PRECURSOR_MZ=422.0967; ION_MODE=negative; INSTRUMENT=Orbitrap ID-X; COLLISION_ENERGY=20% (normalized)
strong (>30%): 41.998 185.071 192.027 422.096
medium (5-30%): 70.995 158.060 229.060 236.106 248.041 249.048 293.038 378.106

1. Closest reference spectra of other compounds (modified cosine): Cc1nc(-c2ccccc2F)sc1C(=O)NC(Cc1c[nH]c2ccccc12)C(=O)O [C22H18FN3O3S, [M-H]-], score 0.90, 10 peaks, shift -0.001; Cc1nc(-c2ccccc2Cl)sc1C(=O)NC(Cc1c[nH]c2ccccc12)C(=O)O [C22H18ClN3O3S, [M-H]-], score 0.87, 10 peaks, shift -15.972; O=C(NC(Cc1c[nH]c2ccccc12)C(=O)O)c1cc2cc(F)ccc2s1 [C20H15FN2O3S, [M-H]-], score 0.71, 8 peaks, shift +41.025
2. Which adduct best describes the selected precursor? [M-H]-
3. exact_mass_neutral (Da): 423.1053
4. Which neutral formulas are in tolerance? C14H22N3O10P (-0.7 ppm), C20H18ClN7S (+1.6 ppm), C22H18FN3O3S (-3.1 ppm); 114 CHNOPSFCl formulas within 5 ppm
5. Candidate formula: C22H18FN3O3S
